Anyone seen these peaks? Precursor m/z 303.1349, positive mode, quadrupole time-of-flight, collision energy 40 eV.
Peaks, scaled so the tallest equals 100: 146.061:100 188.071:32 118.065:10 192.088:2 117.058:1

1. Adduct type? [M+H]+
2. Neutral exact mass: 302.1267
3. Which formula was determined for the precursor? C16H19N2O4+
4. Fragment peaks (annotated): 188.071 C11H10NO2+, 146.061 C9H8NO+, 118.065 C8H8N+
5. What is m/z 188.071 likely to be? C11H10NO2+
6. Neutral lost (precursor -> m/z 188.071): C5H9NO2
7. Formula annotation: C16H18N2O4
8. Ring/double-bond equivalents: 9
9. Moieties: carboxylic acid; amide; benzene ring; pyrrolidine
10. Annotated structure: C(C)(=O)N1CCc2cc(C(=O)N3CCC(C(=O)O)C3)ccc21
11. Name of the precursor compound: 1-(1-acetyl-2,3-dihydro-1H-indole-5-carbonyl)pyrrolidine-3-carboxylic acid
